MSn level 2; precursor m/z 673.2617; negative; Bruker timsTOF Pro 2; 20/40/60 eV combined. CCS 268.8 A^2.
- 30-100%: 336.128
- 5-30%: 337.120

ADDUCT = [2M-H]-
FORMULA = C17H23NO4S
FRAGMENTS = 336.128 C17H22NO4S-
RDBE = 7
